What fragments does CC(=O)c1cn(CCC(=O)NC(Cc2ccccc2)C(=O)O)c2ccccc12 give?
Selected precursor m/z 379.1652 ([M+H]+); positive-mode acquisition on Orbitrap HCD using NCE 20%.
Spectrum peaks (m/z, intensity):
MID-SIZE PEAKS (5-30%): 120.0808, 379.1650, 214.0863, 166.0863, 333.1596 | BIG PEAKS (30-100%): 291.1491, 337.1545, 172.0757
